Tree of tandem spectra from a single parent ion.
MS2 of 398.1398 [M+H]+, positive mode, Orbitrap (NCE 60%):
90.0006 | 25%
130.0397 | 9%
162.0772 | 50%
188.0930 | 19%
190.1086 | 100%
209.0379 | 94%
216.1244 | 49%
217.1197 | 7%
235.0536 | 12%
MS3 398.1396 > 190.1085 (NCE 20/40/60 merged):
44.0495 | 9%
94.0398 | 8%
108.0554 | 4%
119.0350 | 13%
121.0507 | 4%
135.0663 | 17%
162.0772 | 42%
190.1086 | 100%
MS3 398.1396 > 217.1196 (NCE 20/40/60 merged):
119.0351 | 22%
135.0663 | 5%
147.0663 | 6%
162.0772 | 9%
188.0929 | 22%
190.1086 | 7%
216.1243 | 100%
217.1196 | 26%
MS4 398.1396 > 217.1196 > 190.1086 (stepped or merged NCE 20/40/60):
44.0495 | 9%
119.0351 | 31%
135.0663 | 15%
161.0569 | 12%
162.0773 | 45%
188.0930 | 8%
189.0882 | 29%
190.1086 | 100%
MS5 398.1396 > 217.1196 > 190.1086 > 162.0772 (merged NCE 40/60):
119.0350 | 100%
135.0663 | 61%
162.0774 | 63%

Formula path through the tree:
C18H20N7O2S+ -(C9H8N2O2S)-> C9H12N5+
C18H20N7O2S+ -(C8H7NO2S)-> C10H13N6+ -(CHN)-> C9H12N5+ -(C2H4)-> C7H8N5+
formula	C18H19N7O2S
smiles	c12ncnc(N3CCN(C4=NS(=O)(=O)c5ccccc54)CC3)c1ncn2CC
